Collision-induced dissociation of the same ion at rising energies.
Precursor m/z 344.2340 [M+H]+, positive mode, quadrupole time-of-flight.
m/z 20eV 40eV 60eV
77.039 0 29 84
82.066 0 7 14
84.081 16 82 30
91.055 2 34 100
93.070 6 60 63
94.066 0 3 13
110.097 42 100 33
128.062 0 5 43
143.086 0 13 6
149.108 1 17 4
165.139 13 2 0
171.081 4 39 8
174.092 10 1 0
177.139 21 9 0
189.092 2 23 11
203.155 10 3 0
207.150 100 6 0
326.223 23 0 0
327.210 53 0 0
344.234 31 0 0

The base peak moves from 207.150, C12H19N2O+, at the lowest energy to 91.055, C7H7+, at the highest.
Assigned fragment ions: 327.210 C20H27N2O2+; 326.223 C20H28N3O+; 207.150 C12H19N2O+; 177.139 C11H17N2+; 171.081 C12H11O+; 165.139 C10H17N2+; 149.108 C9H13N2+; 143.086 C11H11+
Deduce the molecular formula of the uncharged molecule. C20H29N3O2
Proposed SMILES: c1(NC2CCN(C(=O)C3(N)CC4(CCC4)C3)CC2)cccc(OC)c1
